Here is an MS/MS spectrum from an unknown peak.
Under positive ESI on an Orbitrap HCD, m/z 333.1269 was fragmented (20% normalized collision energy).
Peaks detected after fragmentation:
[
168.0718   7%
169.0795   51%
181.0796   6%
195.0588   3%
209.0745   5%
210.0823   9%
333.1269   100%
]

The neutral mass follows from [M+H]+ as 333.1269 - 1.0073 = 332.1196 Da.
Got 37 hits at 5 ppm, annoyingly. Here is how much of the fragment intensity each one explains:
C17H20N2O3S +0.5 ppm, 100%
C10H20N8OS2 -1.6 ppm, 100%
C14H21FN2O4S -3.0 ppm, 100%
Both C17H20N2O3S and C10H20N8OS2 account for the product ions equally. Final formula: C17H20N2O3S (+0.5 ppm, RDBE 9).
Here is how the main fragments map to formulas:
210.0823 C10H14N2OS+, loss of C7H7O2
209.0745 C10H13N2OS+, loss of C7H8O2
181.0796 C9H13N2S+, loss of C8H8O3
169.0795 C8H13N2S+, loss of C9H8O3
168.0718 C8H12N2S+, loss of C9H9O3
For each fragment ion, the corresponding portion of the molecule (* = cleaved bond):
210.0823 *CC(=O)Nc1nc2c(s1)CC(C)CC2
209.0745 *CC(=O)Nc1nc2c(s1)CC(C)CC2
169.0795 *Nc1nc2c(s1)CC(C)CC2
168.0718 *Nc1nc2c(s1)CC(C)CC2
So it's C1(C)CCc2nc(NC(=O)COc3ccc(OC)cc3)sc2C1, which fits C17H20N2O3S.
